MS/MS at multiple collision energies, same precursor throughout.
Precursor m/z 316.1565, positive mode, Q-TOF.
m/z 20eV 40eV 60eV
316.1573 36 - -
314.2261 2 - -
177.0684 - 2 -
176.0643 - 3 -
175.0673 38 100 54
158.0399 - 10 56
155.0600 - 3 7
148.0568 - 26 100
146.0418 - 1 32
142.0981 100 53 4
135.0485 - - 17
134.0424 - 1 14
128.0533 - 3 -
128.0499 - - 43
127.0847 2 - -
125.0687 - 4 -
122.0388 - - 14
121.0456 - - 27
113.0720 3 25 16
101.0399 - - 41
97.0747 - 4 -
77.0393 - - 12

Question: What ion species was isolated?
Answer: [M+H]+
Question: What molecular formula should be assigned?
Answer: C16H18FN5O
Question: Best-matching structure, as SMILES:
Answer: c1(-c2ccccc2F)n[nH]cc1CN1CC(N2CCNC2=O)C1
